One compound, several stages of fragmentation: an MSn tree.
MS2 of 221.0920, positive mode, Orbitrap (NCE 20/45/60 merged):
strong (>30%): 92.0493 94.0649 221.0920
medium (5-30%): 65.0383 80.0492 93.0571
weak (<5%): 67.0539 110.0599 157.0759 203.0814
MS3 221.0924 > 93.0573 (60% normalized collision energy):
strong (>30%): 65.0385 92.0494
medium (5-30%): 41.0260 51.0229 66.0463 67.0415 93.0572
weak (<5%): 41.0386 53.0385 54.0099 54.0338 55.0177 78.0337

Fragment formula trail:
C11H13N2O3+ -(C5H6NO3)-> C6H7N+
Q: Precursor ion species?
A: [M+H]+
Q: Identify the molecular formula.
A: C11H12N2O3
Q: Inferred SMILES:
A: O=C(O)C1CC(=O)N(Cc2cccnc2)C1
